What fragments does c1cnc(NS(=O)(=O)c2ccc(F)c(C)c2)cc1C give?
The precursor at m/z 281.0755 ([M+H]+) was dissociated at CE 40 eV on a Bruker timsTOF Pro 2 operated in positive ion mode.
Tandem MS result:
80.0502: 38; 81.0579: 32;
83.0295: 8; 92.0499: 3;
107.0611: 2; 108.0687: 100;
109.0457: 51; 137.0516: 3;
200.0746: 8; 214.0911: 3;
215.0987: 25
Ion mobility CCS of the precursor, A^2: 161.4
